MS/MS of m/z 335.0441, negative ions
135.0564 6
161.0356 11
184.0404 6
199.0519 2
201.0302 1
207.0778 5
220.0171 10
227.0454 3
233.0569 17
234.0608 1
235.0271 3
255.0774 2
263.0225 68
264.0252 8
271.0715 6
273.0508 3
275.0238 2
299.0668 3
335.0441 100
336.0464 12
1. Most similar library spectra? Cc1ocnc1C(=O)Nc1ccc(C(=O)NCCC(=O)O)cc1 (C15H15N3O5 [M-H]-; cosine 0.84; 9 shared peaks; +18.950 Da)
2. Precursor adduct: [M-H]-
3. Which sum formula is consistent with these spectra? C15H13ClN2O5
4. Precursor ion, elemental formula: C15H12ClN2O5-
5. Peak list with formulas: 263.0225 C12H8ClN2O3-; 233.0569 C11H9N2O4-; 220.0171 C11H7ClNO2-; 184.0404 C11H6NO2-; 161.0356 C8H5N2O2-
6. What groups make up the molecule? carboxylic acid, amide, benzene ring, furan, aryl chloride
7. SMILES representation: c1cc(C(=O)Nc2ccc(C(=O)NCCC(=O)O)cc2)oc1Cl
8. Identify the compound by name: 3-{[4-(5-chlorofuran-2-amido)phenyl]formamido}propanoic acid
9. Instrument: Bruker timsTOF Pro 2
10. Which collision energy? stepped 20/40/60 eV
11. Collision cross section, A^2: 197.3
